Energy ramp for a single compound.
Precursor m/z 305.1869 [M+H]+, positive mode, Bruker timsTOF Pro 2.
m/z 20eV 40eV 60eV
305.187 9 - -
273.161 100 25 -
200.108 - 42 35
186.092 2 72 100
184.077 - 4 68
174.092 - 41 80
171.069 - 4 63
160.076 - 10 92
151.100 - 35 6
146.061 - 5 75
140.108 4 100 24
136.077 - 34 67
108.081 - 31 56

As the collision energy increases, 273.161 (C16H21N2O2+) gives way to 186.092 (C12H12NO+) as the dominant ion.
Identify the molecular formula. C17H24N2O3
What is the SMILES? COC(CN1CCC(c2nc3cccc(C)c3o2)CC1)OC
Record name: 2-[1-(2,2-dimethoxyethyl)piperidin-4-yl]-7-methyl-1,3-benzoxazole
